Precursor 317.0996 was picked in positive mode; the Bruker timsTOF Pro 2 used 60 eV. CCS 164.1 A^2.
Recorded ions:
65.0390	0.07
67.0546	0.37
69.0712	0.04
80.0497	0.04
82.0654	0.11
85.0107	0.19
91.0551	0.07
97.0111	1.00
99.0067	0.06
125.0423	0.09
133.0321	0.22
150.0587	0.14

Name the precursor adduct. [M+H]+. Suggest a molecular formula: C13H20N2O3S2. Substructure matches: urea; thiophene. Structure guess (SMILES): N(CC1CCCS1(=O)=O)C(=O)NCC(C)c1cccs1. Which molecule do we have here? 3-[(1,1-dioxo-1lambda6-thiolan-2-yl)methyl]-1-[2-(thiophen-2-yl)propyl]urea.
